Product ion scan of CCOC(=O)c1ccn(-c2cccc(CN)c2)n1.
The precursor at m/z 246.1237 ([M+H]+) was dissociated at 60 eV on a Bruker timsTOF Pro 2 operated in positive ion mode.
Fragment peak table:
[
[75.023:17] <C6H3+>,
[77.039:65] <C6H5+>,
[89.038:31] <C7H5+>,
[101.039:77],
[102.034:15],
[116.050:12],
[128.050:61] <C9H6N+>,
[155.061:100] <C10H7N2+>
]
CCS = 157.9
